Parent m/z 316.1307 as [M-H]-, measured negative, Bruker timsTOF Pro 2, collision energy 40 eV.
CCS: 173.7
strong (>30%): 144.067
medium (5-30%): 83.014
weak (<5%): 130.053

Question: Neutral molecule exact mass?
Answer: 317.1376
Question: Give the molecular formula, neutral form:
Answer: C16H19N3O4
Question: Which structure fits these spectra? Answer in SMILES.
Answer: Cn1nc(CC(=O)N2CCOCC2CC(=O)O)c2ccccc21
